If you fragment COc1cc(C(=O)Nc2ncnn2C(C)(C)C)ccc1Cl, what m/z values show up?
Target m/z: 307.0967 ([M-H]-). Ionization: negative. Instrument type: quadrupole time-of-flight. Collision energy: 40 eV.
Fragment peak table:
109.016 100
235.003 98
251.035 80
236.011 75
193.989 46
209.013 43
172.039 30
125.988 22
Collision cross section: 175.4
